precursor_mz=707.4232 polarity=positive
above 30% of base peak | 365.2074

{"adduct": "[2M+Na]+", "formula": "C18H26N6O", "precursor_ion": "C36H52N12NaO2+", "instrument": "Bruker timsTOF Pro 2", "collision_energy": "20 eV", "ccs": "275.9"}
